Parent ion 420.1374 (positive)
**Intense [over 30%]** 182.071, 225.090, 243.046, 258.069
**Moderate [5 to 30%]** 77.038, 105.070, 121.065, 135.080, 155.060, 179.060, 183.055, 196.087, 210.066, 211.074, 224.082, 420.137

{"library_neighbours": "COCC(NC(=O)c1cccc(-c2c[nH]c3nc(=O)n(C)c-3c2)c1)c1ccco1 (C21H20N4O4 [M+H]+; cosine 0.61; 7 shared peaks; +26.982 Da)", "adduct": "[M+H]+", "formula": "C23H21N3O3S", "fragments": "258.069 C13H12N3OS+; 224.082 C13H10N3O+; 196.087 C12H10N3+; 155.060 C10H7N2+; 135.080 C9H11O+", "diagnostic_ions": "77.038 = phenyl", "smiles": "COc1cccc(CCC(=O)Nc2ccc3c(c2)Sc2ncccc2C(=O)N3C)c1", "instrument": "Orbitrap ID-X, MSn scans merged into one pseudo-MS2", "collision_energy": "stepped or merged NCE 20/30/40/60"}
